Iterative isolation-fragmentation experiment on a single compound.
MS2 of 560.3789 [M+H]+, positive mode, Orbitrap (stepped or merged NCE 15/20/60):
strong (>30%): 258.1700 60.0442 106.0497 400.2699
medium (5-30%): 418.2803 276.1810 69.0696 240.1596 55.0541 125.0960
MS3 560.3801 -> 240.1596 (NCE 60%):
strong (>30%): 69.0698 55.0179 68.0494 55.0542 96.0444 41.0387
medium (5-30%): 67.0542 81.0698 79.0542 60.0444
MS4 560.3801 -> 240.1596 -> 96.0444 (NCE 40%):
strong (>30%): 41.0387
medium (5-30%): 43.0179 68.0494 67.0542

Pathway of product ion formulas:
C29H54NO9+ -(C16H32O6)-> C13H22NO3+ -(C8H16O2)-> C5H6NO+
formula: C29H53NO9
class: Organic acids and derivatives > Carboxylic acids and derivatives > Amino acids, peptides, and analogues
smiles: CC(C)CCCCC(CC(=O)NC(CO)C(=O)O)OC(=O)CC(CCC(C)C)OC(=O)CC(O)CCC(C)C
name: 3-hydroxy-2-[3-[3-(3-hydroxy-6-methylheptanoyl)oxy-6-methylheptanoyl]oxy-8-methylnonanoyl]amino]propanoic acid
